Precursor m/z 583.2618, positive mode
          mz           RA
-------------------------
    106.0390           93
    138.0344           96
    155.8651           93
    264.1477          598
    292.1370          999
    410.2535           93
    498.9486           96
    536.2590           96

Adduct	[2M+H]+
Formula	C16H18FNO3
Precursor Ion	C32H37F2N2O6+
Groups	carboxylic acid; amide; benzene ring; pyrrolidine; aryl fluoride
Smiles	O=C(O)C1CCN(C(=O)C2(Cc3ccccc3F)CC2)C1
Instrument	Bruker timsTOF Pro 2
Collision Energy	20/40/60 eV combined
Ccs	228.9
